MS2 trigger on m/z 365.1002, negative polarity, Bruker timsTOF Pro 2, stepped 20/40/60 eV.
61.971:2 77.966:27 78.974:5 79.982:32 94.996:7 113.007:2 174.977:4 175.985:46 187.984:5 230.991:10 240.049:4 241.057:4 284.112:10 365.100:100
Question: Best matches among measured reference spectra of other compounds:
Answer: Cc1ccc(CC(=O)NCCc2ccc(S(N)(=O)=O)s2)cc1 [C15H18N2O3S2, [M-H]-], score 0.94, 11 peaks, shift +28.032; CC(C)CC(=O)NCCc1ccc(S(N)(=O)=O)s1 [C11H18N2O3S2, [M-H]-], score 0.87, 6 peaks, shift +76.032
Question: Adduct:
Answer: [M-H]-
Question: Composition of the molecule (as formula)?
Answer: C17H22N2O3S2
Question: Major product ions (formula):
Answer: 175.985 C5H6NO2S2-; 79.982 H2NO2S-; 77.966 NO2S-
Question: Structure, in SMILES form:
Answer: CCCC(C(=O)NCCc1ccc(S(N)(=O)=O)s1)c1ccccc1
Question: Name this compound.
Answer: 2-phenyl-N-[2-(5-sulfamoylthiophen-2-yl)ethyl]pentanamide
